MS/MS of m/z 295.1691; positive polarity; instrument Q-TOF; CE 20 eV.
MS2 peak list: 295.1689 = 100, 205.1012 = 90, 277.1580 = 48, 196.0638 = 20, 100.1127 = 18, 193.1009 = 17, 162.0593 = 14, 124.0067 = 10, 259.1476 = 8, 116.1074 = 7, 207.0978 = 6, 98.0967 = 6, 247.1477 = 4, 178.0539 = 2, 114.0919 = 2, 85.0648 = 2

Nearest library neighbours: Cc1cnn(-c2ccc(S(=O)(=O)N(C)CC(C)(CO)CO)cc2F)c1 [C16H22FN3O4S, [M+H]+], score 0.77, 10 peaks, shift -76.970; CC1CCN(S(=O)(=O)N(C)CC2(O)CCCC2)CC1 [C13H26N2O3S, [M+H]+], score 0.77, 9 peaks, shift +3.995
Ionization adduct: [M+H]+
Which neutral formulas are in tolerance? C10H20F2N6O2 (+0.8 ppm), C12H26N2O4S (+1.7 ppm), C14H27ClO4 (+6.9 ppm); 22 CHNOPSFCl formulas within 10 ppm
Which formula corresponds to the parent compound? C12H26N2O4S
Determine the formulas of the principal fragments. 277.1580 C12H25N2O3S+; 205.1012 C8H17N2O2S+; 196.0638 C6H14NO4S+; 193.1009 C7H17N2O2S+; 100.1127 C6H14N+
Give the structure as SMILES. CN(CC(C)(CO)CO)S(=O)(=O)N1CCCCCC1
